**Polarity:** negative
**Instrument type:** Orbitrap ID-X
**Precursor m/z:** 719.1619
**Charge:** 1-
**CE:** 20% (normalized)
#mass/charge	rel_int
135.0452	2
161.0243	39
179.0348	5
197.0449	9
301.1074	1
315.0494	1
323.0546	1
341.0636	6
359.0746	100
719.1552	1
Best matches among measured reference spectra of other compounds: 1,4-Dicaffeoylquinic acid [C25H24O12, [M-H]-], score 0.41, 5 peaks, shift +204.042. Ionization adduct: [M-H]-. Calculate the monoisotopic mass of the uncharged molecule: 720.1690. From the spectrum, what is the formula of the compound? C36H32O16. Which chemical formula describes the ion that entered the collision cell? C36H31O16-. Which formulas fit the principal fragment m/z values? 197.0449 C9H9O5-; 179.0348 C9H7O4-; 161.0243 C9H5O3-. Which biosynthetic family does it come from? Shikimates and Phenylpropanoids / Lignans. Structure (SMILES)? O=C(O)C(Cc1ccc(O)c(O)c1)OC(=O)C1C(C(=O)OC(Cc2ccc(O)c(O)c2)C(=O)O)C(c2ccc(O)c(O)c2)C1c1ccc(O)c(O)c1. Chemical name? Sagerinic acid. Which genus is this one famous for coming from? Salvia.
